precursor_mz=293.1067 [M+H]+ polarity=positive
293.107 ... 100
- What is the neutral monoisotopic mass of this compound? 292.0994
- Suggest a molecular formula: C13H16N4O2S
- SMILES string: CCc1cc(NCc2ccc(S(C)(=O)=O)nc2)ncn1
- MS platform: Orbitrap ID-X
- Which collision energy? NCE 20
